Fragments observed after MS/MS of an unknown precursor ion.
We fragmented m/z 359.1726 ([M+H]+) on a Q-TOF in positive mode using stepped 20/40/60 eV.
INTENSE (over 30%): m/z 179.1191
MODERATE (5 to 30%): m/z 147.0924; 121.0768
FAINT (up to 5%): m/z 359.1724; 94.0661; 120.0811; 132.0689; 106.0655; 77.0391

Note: [M+H]+ assumed; M = 359.1726 - 1.0073 = 358.1653 Da.
Mass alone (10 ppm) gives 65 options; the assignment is C18H22N4O4, error +3.4 ppm, RDBE 10.
Peak-by-peak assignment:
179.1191 C10H15N2O+, loss of C8H8N2O3
147.0924 C9H11N2+, loss of C9H12N2O4
121.0768 C7H9N2+, loss of C11H14N2O4
Fragment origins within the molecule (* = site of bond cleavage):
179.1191 *C1CCCc2cn(CCOC)nc21
147.0924 *CCn1cc2c(n1)C(*)CCC2
121.0768 *C1CCCc2cn(*)nc21
All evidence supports C18H22N4O4 with the connectivity COCCn1cc2c(n1)C(NC(=O)c1ccc(C(=O)O)c(C)n1)CCC2.
